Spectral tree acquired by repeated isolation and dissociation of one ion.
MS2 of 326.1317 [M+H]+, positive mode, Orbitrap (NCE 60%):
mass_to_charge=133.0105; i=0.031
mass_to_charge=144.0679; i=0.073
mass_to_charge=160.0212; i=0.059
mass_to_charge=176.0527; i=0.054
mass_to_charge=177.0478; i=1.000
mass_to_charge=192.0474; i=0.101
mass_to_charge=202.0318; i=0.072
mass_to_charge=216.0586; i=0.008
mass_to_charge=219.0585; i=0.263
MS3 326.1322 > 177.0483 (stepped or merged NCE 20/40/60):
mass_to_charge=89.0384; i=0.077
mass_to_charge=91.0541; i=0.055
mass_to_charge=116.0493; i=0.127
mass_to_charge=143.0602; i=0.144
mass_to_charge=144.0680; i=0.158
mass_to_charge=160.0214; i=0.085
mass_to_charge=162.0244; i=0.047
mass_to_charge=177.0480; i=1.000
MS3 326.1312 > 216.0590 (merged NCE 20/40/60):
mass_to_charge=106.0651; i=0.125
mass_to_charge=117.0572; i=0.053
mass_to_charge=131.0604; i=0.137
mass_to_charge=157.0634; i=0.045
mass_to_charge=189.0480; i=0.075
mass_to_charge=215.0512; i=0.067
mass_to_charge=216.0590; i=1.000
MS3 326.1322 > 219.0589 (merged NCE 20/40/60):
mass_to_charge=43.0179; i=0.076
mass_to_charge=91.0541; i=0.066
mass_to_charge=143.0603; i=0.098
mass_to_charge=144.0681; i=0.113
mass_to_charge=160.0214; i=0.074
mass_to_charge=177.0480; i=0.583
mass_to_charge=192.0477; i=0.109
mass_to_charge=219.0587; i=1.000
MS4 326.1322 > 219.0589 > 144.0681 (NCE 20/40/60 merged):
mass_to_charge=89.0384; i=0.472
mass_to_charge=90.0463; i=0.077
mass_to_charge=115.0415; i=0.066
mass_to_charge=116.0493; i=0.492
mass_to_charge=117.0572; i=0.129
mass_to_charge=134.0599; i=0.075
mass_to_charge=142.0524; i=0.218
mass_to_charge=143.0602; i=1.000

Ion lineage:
C18H20N3OS+ -(C9H11NO)-> C9H9N2S+
C18H20N3OS+ -(C7H10O)-> C11H10N3S+
C18H20N3OS+ -(C7H9N)-> C11H11N2OS+
What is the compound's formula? C18H19N3OS. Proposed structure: Cc1ccc(NCc2nc3sc4c(c3c(=O)[nH]2)CCCC4)cc1. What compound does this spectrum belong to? 2-(4-toluidinomethyl)-5,6,7,8-tetrahydro[1]benzothieno[2,3-d]pyrimidin-4-ol.
